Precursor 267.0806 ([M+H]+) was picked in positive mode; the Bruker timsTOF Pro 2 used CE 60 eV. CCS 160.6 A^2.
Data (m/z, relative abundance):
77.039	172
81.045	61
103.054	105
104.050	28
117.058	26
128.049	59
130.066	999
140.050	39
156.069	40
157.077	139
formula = C12H14N2O3S
smiles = O=S(=O)(CCO)Cc1cnn(-c2ccccc2)c1
name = 2-[(1-phenyl-1H-pyrazol-4-yl)methanesulfonyl]ethan-1-ol
